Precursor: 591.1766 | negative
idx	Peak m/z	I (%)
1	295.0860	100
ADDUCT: [2M-H]-
FORMULA: C14H17ClN2O3
FRAGMENTS: 295.0860 C14H16ClN2O3-
RDBE: 7
INSTRUMENT: Bruker timsTOF Pro 2
COLLISION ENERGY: 40 eV
CCS: 239.3
